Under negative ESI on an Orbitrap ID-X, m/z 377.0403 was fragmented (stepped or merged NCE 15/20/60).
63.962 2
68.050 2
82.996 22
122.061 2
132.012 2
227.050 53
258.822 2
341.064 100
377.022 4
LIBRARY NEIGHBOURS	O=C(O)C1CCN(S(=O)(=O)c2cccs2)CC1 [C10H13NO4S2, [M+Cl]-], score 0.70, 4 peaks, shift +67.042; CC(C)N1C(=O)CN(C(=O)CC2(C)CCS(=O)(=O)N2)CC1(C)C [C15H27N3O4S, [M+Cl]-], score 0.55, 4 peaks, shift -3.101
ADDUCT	[M+Cl]-
CANDIDATE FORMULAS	C14H18N2O4S2 (+0.3 ppm), C17H15ClN4S (+0.9 ppm), C7H15F4N4O5P (-2.1 ppm), C8H15ClF4N4O4 (-2.6 ppm); 55 CHNOPSFCl formulas within 5 ppm
FORMULA	C14H18N2O4S2
NEUTRAL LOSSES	ClH (hydrogen chloride) to 341.064
SMILES	Cc1noc(C)c1S(=O)(=O)NC1(c2cccs2)CCOCC1
